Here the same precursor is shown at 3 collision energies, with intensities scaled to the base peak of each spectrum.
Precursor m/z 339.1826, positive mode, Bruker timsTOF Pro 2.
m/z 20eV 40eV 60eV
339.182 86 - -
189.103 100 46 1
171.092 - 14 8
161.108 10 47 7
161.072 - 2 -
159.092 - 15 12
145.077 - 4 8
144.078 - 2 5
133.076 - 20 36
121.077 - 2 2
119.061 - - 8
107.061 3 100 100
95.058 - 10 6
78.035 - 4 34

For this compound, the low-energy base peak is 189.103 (C11H13N2O+) and the high-energy base peak is 107.061 (C6H7N2+).
{"adduct": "[M+H]+", "fragments": "189.103 C11H13N2O+; 171.092 C11H11N2+; 161.108 C10H13N2+; 159.092 C10H11N2+; 133.076 C8H9N2+; 107.061 C6H7N2+; 78.035 C5H4N+", "formula": "C19H22N4O2", "smiles": "CC(=O)Nc1cccc(NC(=O)C2CCN(c3ccccn3)CC2)c1"}
